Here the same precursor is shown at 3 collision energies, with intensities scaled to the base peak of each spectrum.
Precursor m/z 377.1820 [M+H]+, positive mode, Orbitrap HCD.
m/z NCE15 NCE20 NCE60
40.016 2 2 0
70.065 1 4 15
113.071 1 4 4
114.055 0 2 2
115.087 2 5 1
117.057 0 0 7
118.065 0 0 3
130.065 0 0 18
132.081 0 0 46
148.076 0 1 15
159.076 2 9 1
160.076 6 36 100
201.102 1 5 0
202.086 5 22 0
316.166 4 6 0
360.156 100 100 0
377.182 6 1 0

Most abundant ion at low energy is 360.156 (C18H22N3O5+); at high energy it is 160.076 (C10H10NO+).
{"formula": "C18H24N4O5", "class": "Carboxylic acids and derivatives / Amino acids, peptides, and analogues", "smiles": "COc1cccc2ccn(CCC(=O)NC(CCCNC(N)=O)C(=O)O)c12"}
